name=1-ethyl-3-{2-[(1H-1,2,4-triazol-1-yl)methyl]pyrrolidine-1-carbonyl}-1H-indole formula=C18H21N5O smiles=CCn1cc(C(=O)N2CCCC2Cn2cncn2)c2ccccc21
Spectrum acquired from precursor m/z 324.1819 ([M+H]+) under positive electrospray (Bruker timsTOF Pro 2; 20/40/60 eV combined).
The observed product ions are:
low abundance [below 5%]: 89.0388; 129.0575; 144.0814; 157.0524
less abundant [5-30%]: 116.0497; 144.0447; 255.1495
abundant [above 30% of base peak]: 172.0761
Ion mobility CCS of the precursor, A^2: 179.5
